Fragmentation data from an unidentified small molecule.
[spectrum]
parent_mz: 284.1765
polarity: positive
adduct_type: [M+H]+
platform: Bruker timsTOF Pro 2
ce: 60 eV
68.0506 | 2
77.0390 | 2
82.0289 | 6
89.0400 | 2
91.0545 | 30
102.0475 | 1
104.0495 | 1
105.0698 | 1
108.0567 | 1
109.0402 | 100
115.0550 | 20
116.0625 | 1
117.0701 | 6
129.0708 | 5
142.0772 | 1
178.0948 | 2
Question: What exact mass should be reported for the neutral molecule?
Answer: 283.1685
Question: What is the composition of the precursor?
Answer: C17H22N3O+
Question: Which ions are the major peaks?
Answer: 117.0701 C9H9+; 115.0550 C9H7+; 109.0402 C5H5N2O+; 91.0545 C7H7+; 82.0289 C4H4NO+
Question: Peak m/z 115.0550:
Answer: C9H7+
Question: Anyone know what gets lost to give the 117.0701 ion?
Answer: C8H13N3O
Question: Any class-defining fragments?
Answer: 91.0545 = benzyl/tropylium
Question: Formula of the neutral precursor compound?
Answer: C17H21N3O
Question: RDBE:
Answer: 9
Question: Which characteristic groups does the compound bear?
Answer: amide, benzene ring, piperidine, pyrazole
Question: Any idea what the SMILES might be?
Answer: Cc1[nH]ncc1C(=O)N1CCC(c2ccccc2)C(C)C1
